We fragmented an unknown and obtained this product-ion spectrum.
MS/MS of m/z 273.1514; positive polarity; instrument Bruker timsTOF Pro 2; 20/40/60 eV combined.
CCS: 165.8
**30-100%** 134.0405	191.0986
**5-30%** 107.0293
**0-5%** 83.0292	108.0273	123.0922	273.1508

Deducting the [M+H]+ adduct from the precursor gives 273.1514 - 1.0073 = 272.1441 Da.
Even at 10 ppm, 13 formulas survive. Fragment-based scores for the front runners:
C15H17FN4 +1.5 ppm, 97%
C14H24O3S -1.8 ppm, 52%
C7H21FN6O2S +3.9 ppm, 55%
Checked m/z 191.0986 again - fits C11H12FN2+ under C15H17FN4, nothing fits under C7H21FN6O2S.
The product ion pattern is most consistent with C15H17FN4 (mass error +1.5 ppm, RDBE 9).
Fragment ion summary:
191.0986 C11H12FN2+, loss of C4H6N2
134.0405 C8H5FN+, loss of C7H13N3
107.0293 C7H4F+, loss of C8H14N4
Structural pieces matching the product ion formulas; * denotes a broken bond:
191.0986 *CC(C)NCc1cc(C#N)ccc1F
134.0405 *Cc1cc(C#N)ccc1F
107.0293 *Cc1cc(*)ccc1F
Correct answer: c1(CNC(C)Cn2cc(C)cn2)cc(C#N)ccc1F with formula C15H17FN4
